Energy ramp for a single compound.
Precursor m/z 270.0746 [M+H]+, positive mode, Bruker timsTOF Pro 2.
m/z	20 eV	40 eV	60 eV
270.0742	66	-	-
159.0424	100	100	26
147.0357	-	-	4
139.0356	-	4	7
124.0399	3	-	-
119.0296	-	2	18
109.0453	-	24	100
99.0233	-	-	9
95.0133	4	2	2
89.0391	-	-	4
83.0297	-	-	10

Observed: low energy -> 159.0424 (C8H6F3+) base peak; high energy -> 109.0453 (C7H6F+) base peak.
1. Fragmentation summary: 159.0424 C8H6F3+, 119.0296 C8H4F+, 109.0453 C7H6F+
2. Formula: C13H10F3NO2
3. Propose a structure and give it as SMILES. O=C(NCc1ccc(C(F)(F)F)cc1)c1ccco1
